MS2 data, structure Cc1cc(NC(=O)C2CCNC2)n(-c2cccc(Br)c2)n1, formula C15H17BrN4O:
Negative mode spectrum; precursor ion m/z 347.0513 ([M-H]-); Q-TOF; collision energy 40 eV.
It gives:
78.9193 100.0 "Br-" | 143.0614 5.1 | 170.0731 8.5 "C10H8N3-" | 170.9456 5.0 | 249.9983 18.5 "C10H9BrN3-" | 347.0516 33.1 "C15H16BrN4O-"
